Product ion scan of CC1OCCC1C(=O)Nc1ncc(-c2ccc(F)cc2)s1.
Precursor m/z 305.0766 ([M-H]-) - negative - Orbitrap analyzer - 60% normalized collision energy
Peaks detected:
41.0140:73,67.0296:36,79.9806:162,85.0290:61,153.0662:1000,159.0357:664,165.0047:156,192.0155:306
